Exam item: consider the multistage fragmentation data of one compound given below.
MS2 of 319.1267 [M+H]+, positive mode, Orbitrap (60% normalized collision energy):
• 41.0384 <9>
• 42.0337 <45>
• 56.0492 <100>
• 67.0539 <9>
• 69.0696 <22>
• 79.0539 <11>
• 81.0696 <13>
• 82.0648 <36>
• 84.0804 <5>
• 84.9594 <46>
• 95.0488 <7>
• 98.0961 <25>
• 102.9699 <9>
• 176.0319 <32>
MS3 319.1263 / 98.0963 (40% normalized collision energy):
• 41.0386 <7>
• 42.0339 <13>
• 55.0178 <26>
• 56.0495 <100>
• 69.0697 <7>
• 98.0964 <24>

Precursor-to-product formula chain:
C14H18F3N2O3+, minus C8H6F3NO3 gives C6H12N+
- Suggest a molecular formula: C14H17F3N2O3
- Annotation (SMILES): CC1(O)CCN(C(=O)Nc2ccc(OC(F)(F)F)cc2)CC1
